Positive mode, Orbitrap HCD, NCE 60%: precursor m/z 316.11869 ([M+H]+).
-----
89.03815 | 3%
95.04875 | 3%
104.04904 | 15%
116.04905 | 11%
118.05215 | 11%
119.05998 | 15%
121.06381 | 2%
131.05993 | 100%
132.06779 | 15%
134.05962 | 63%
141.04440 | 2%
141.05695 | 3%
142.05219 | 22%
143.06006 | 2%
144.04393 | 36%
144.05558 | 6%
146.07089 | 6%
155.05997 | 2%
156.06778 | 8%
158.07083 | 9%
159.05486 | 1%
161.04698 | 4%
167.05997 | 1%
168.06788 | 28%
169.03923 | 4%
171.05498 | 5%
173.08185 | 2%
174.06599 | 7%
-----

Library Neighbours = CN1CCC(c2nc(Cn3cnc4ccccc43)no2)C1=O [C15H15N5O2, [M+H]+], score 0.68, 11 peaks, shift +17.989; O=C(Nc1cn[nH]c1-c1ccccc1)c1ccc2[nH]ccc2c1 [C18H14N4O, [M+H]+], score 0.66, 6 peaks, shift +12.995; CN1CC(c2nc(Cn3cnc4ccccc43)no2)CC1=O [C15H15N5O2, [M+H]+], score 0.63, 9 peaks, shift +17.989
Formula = C18H13N5O
Fragments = 169.03923 C10H5N2O+, 158.07083 C9H8N3+, 132.06779 C8H8N2+, 131.05993 C8H7N2+, 119.05998 C7H7N2+, 118.05215 C7H6N2+, 116.04905 C8H6N+
Smiles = c1cc(-c2nc(Cn3cnc4ccccc43)no2)c2[nH]ccc2c1
